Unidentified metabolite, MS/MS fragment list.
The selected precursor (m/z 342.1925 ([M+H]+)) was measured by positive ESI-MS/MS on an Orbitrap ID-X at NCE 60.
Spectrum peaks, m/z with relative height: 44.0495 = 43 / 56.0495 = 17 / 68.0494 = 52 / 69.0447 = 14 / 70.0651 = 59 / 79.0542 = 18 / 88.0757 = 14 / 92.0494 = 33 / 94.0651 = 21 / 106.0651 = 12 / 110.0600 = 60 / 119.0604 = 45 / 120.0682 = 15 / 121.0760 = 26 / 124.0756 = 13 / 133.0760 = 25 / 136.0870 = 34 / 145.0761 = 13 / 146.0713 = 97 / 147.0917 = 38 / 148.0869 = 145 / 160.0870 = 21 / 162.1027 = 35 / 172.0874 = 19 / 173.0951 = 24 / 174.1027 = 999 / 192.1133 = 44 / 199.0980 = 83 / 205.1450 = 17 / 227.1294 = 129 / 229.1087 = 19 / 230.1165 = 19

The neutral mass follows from [M+H]+ as 342.1925 - 1.0073 = 341.1852 Da.
Searched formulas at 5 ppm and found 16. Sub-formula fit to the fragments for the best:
C18H23N5O2 +0.1 ppm, 99%
C9H25FN9O2P -0.2 ppm, 77%
C13H24ClN9 +2.6 ppm, 86%
C15H24FN5O3 -3.2 ppm, 88%
C16H28N3O3P -4.7 ppm, 87%
Preferred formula C18H23N5O2 -- +0.1 ppm, RDBE 10, strongest fragment support.
How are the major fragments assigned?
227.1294 C13H15N4+, loss of C5H9NO2
199.0980 C11H11N4+, loss of C7H13NO2
174.1027 C10H12N3+, loss of C8H12N2O2
148.0869 C8H10N3+, loss of C10H14N2O2
146.0713 C8H8N3+, loss of C10H16N2O2
110.0600 C6H8NO+, loss of C12H16N4O
70.0651 C4H8N+, loss of C14H16N4O2
Q: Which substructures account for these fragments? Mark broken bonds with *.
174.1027 *C1CN(c2cc3c(nn2)CCC3)C1
110.0600 *Cc1c(C)noc1C
Our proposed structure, Cc1noc(C)c1CC(=O)N(C)C1CN(c2cc3c(nn2)CCC3)C1, matches the formula C18H23N5O2.
